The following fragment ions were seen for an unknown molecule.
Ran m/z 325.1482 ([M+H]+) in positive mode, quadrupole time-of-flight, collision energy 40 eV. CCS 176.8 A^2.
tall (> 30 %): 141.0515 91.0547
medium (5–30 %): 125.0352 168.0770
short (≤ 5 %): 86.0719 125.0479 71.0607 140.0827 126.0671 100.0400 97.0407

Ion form [M+H]+; neutral M computed as 325.1482 - 1.0073 = 324.1409.
41 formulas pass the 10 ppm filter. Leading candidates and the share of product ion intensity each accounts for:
C10H16N10O3 +0.7 ppm, 100%
C15H18F2N4O2 +3.5 ppm, 100%
C14H20N4O5 -7.5 ppm, 100%
Both C15H18F2N4O2 and C10H16N10O3 account for the product ions equally. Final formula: C15H18F2N4O2 (+3.5 ppm, RDBE 8).
Annotated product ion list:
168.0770 C7H10N3O2+, loss of C8H9F2N
141.0515 C8H7F2+, loss of C7H12N4O2
125.0352 C5H5N2O2+, loss of C10H14F2N2
91.0547 C7H7+, loss of C8H12F2N4O2; benzyl/tropylium
86.0719 C3H8N3+, loss of C12H11F2NO2
Which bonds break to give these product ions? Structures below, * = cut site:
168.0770 *C(=O)CCc1nc(N(C)C)no1
141.0515 *C(c1ccccc1)C(F)F
125.0352 *C(=O)CCc1nc(*)no1
91.0547 *C(*)c1ccccc1
The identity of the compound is C(CC(=O)NC(c1ccccc1)C(F)F)c1nc(N(C)C)no1, formula C15H18F2N4O2.
